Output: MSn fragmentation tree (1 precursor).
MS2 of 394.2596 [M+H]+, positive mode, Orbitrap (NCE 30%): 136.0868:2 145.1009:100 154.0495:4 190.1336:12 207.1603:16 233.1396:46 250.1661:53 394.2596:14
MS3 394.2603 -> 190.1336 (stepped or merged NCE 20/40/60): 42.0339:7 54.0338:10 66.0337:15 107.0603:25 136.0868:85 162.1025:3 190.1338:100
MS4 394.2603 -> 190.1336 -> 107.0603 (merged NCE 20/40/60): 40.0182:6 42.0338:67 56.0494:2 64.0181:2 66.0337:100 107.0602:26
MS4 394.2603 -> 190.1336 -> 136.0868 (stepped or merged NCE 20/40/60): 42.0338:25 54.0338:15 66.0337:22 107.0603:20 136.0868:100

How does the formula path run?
C23H32N5O+ -(C12H16N2O)-> C11H16N3+ -(C5H9N)-> C6H7N2+
C23H32N5O+ -(C12H16N2O)-> C11H16N3+ -(C4H6)-> C7H10N3+
Based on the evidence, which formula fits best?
C23H31N5O
Output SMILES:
Cc1ccc2c(c1)C(NC(=O)NC1CCN(c3cc(C)nc(C)n3)CC1)CCC2
